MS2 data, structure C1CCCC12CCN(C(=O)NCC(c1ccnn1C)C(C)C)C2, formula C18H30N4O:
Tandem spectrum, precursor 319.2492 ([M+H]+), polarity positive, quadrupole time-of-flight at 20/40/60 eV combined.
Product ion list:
Medium (5–30 %) | 67.0544, 81.0700, 95.0609, 107.0857, 126.1282
Large (> 30 %) | 109.1015, 152.1076, 319.2496
